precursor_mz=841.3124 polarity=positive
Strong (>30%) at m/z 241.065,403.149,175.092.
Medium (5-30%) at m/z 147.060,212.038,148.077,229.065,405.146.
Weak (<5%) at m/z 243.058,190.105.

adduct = [2M+H]+
formula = C21H25FN2O4S
fragments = 403.149 C21H24FN2O3S+; 212.038 C9H10NO3S+; 147.060 C10H8F+
smiles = CN(C)C(=O)c1cccc(S(=O)(=O)N2CCC(O)(Cc3cccc(F)c3)CC2)c1
instrument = Bruker timsTOF Pro 2
collision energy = 60 eV
ccs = 278.3
